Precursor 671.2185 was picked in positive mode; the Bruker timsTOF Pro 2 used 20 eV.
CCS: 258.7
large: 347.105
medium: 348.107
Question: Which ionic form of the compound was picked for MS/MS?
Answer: [2M+Na]+
Question: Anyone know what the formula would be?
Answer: C15H20N2O4S
